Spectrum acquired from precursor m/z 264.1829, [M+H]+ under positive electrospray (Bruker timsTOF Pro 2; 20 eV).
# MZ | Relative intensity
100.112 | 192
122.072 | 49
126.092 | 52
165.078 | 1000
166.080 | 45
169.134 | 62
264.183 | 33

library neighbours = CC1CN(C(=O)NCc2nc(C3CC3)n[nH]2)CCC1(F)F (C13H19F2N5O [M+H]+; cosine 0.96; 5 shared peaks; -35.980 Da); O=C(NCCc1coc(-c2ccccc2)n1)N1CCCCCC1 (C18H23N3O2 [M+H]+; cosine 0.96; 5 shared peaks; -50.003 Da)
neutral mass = 263.1746
formula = C13H21N5O
fragments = 169.134 C9H17N2O+, 165.078 C7H9N4O+, 126.092 C7H12NO+, 122.072 C6H8N3+, 100.112 C6H14N+
smiles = CC1CCCN(C(=O)NCCNc2ncccn2)C1
